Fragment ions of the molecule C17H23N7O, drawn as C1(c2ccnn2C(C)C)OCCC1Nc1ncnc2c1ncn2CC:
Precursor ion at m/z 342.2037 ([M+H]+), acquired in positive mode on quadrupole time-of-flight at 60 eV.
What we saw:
95.0249 100 C4H3N2O+
136.0628 89 C5H6N5+
119.0612 71 C7H7N2+
119.0358 64 C5H3N4+
144.0562 56
148.0640 56 C6H6N5+
238.1094 55
92.0503 46 C6H6N+
81.0457 43 C4H5N2+
147.0674 40 C7H7N4+
186.0799 35 C9H8N5+
164.0941 35 C7H10N5+
109.0765 34 C6H9N2+
210.0792 34
176.0938 28 C8H10N5+
225.0903 24
